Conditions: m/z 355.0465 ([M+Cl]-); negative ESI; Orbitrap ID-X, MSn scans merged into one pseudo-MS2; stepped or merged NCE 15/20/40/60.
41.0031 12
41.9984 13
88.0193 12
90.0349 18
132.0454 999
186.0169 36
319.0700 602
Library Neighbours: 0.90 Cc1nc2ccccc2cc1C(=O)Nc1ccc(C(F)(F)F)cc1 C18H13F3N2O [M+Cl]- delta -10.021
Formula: C16H11F3N2O2
Fragments: 319.0700 C16H10F3N2O2-, 186.0169 C8H3F3NO-, 132.0454 C8H6NO-
Rdbe: 11
Smiles: Cc1ccc2oc(C(=O)Nc3ccc(C(F)(F)F)cc3)cc2n1
